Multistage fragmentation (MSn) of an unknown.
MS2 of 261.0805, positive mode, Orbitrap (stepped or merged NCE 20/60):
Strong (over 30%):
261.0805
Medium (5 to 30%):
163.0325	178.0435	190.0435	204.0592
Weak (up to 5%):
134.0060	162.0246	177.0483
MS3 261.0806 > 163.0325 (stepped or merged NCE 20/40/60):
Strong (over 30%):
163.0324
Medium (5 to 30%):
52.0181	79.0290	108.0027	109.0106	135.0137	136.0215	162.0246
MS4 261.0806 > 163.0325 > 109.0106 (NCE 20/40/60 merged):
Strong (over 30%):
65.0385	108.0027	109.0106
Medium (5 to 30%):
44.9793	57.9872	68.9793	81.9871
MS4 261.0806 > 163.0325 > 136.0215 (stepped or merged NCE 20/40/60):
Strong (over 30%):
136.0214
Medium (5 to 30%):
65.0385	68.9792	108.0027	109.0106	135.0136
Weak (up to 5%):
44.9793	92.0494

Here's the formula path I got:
C12H13N4OS+ -(C4H6N2O)-> C8H7N2S+ -(C2H2N2)-> C6H5S+
C12H13N4OS+ -(C4H6N2O)-> C8H7N2S+ -(CHN)-> C7H6NS+
Adduct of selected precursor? [M+H]+. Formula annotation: C12H12N4OS. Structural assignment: O=C1CN(c2cc(-c3cccs3)ncn2)CCN1. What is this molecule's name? 4-[6-(thiophen-2-yl)pyrimidin-4-yl]piperazin-2-one.
